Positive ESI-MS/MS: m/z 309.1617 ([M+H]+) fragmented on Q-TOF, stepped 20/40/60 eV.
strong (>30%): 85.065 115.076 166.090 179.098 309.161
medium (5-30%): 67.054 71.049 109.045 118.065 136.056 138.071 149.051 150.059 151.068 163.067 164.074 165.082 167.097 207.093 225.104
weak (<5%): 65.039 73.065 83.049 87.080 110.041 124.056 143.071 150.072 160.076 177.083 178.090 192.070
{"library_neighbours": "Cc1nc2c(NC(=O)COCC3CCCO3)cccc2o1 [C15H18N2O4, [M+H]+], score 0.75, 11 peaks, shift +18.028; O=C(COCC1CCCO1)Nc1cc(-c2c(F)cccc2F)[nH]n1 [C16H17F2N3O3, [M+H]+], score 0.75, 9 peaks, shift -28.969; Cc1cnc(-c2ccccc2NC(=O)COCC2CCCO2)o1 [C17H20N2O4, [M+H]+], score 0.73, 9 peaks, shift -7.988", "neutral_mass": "308.1536", "candidate_formulas": "C16H21FN2O3 (+2.6 ppm), C13H26Cl2N4 (+3.2 ppm), C16H24N2O2S (-4.6 ppm), C13H25FN2O3S (-8.3 ppm), C11H19F3N6O (-9.2 ppm); 28 CHNOPSFCl formulas within 10 ppm", "formula": "C16H21FN2O3", "fragments": "179.098 C10H12FN2+, 115.076 C6H11O2+, 85.065 C5H9O+", "smiles": "CN1CCN(C(=O)COCC2CCCO2)c2ccc(F)cc21"}
